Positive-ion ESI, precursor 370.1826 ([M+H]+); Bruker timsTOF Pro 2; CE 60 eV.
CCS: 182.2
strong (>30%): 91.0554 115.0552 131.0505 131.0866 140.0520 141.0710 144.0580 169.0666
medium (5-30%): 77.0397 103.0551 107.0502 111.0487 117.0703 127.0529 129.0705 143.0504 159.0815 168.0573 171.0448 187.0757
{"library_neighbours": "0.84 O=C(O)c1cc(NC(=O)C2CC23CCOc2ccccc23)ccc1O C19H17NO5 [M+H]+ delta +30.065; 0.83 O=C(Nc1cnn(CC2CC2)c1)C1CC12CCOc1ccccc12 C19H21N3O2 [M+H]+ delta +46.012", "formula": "C22H24FNO3", "fragments": "187.0757 C12H11O2+; 140.0520 C7H7FNO+; 111.0487 C6H6FN+", "smiles": "COc1ccc(N(C(=O)C2CC23CCOc2ccccc23)C(C)C)cc1F"}
